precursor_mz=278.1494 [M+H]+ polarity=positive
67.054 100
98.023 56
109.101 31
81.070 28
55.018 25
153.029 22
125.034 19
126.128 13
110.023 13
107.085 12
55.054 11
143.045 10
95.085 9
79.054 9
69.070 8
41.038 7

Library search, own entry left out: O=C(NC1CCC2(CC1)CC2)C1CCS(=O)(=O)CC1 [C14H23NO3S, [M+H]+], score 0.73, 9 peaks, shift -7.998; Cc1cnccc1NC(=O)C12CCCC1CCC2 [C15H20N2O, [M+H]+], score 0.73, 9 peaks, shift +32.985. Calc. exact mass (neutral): 277.1426. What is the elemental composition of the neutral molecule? C14H19N3O3. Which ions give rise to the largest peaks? 153.029 C6H5N2O3+; 126.128 C8H16N+; 125.034 C5H5N2O2+; 110.023 C5H4NO2+; 109.101 C8H13+; 81.070 C6H9+; 67.054 C5H7+; 55.018 C3H3O+. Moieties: amide; pyrrolidine; pyrimidine. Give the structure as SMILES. CC1(C)CC2CN(C(=O)Cc3cc(=O)[nH]c(=O)[nH]3)CC21. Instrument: Orbitrap ID-X. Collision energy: NCE 60%.
